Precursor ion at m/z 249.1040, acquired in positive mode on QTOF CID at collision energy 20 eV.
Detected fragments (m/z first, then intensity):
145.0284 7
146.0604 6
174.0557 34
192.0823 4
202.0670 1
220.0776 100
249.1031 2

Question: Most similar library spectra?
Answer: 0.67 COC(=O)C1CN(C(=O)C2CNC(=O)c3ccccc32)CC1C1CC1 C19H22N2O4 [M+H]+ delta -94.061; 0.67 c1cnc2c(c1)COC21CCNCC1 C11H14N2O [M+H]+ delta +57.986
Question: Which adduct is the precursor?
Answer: [M+H]+
Question: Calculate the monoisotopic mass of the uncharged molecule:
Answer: 248.0961
Question: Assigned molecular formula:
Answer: C13H13FN2O2
Question: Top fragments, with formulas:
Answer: 220.0776 C12H11FNO2+, 174.0557 C10H8NO2+, 145.0284 C9H5O2+
Question: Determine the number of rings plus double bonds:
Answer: 8
Question: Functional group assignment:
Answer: amide, lactam, benzene ring
Question: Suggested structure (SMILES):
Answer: O=C1NCC(C(=O)N2CC(F)C2)c2ccccc21
